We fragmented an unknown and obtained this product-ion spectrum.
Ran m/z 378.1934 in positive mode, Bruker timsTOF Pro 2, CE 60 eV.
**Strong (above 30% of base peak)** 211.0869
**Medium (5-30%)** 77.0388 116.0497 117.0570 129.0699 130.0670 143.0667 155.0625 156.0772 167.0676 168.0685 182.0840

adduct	[M+H]+
formula	C21H23N5O2
smiles	Cc1noc(C2CCCN(C(=O)c3cc(C4CC4)nn3-c3ccccc3)C2)n1
